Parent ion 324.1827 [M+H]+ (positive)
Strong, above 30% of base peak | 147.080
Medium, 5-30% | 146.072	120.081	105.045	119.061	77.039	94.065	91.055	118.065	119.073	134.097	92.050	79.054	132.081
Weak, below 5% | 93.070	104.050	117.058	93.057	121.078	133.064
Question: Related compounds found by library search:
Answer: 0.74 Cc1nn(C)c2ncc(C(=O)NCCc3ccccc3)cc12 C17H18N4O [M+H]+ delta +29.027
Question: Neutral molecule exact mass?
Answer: 323.1746
Question: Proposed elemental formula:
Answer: C18H21N5O
Question: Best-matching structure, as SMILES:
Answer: Cc1cc(C(=O)N2CCCC2c2cccn2C)c2cnn(C)c2n1
Question: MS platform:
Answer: Bruker timsTOF Pro 2
Question: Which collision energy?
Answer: 60 eV
Question: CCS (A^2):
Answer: 173.1
